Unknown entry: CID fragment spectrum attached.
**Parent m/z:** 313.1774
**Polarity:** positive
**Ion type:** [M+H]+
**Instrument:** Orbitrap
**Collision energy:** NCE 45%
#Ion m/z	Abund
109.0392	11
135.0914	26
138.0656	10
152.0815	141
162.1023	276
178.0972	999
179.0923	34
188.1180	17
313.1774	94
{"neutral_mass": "312.1699", "precursor_ion": "C16H21N6O+", "fragments": "178.0972 C9H12N3O+, 162.1023 C9H12N3+, 152.0815 C7H10N3O+", "formula": "C16H20N6O", "rdbe": "10", "groups": "methoxy; piperazine; pyrimidine", "smiles": "COc1ccnc(N2CCN(c3cc(C4CC4)ncn3)CC2)n1"}
